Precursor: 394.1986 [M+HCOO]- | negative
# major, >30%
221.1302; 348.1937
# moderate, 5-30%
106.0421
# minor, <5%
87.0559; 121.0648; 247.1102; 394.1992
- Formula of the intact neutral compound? C18H27N3O4
- Determine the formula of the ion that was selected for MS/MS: C19H28N3O6-
- Rings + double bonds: 7
- Annotated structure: COc1ccc(CCNC(=O)C(C)NC(=O)NCC2CCCO2)cc1
- MS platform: Bruker timsTOF Pro 2
- Collision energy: stepped 20/40/60 eV
- CCS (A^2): 195.7
